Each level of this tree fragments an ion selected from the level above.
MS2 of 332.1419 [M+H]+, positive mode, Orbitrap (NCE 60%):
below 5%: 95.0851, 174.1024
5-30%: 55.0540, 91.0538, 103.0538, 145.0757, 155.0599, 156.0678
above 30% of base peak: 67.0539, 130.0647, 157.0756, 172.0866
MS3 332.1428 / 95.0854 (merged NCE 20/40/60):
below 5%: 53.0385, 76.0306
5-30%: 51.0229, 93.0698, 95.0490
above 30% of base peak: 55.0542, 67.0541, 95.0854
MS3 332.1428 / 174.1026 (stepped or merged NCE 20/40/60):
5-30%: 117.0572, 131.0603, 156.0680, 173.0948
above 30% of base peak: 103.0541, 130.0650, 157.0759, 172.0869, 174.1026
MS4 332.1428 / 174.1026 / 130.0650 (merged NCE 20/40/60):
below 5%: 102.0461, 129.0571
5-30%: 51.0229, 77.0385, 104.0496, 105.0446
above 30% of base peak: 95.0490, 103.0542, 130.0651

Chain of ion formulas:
C17H22N3O2S+, minus C10H11N3O2S gives C7H11+
C17H22N3O2S+, minus C7H10O2S gives C10H12N3+, minus CH4N2 gives C9H8N+
Q: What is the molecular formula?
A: C17H21N3O2S
Q: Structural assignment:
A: O=S(=O)(CC1CC2(CC2)C1)NCc1ccccc1-n1ccnc1
